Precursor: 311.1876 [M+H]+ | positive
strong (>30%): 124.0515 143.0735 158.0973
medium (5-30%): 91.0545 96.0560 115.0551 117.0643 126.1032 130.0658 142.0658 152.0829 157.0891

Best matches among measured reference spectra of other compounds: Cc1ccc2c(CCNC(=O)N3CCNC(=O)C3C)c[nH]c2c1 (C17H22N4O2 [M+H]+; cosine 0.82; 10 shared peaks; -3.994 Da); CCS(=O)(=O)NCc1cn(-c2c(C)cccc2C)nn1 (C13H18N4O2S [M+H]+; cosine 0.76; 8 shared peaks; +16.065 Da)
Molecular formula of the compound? C18H22N4O
Top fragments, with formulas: 158.0973 C11H12N+, 157.0891 C11H11N+, 152.0829 C7H10N3O+, 143.0735 C10H9N+, 126.1032 C6H12N3+, 124.0515 C5H6N3O+, 115.0551 C9H7+, 96.0560 C4H6N3+
Can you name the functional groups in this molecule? amide; benzene ring; indole; pyrazole
Please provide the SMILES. C(=O)(Nc1cc(CC)nn1C)C(C)c1cn(C)c2ccccc12
Chemical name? N-(3-ethyl-1-methyl-1H-pyrazol-5-yl)-2-(1-methyl-1H-indol-3-yl)propanamide
Instrument: Bruker timsTOF Pro 2
Which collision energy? 60 eV
Collision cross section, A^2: 177.8
